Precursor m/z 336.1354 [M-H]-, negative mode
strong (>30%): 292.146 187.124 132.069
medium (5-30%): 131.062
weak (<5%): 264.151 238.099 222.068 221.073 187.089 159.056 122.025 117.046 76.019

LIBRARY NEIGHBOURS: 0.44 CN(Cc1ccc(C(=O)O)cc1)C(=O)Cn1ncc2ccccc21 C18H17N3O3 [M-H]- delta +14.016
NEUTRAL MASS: 337.1426
FORMULA: C19H19N3O3
SMILES: O=C(O)c1ccc(C(=O)N2CCN(CC3CC3)c3ccccc32)nc1
NAME: 6-[4-(cyclopropylmethyl)-1,2,3,4-tetrahydroquinoxaline-1-carbonyl]pyridine-3-carboxylic acid
INSTRUMENT: Bruker timsTOF Pro 2
COLLISION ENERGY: 40 eV
CCS: 192.8
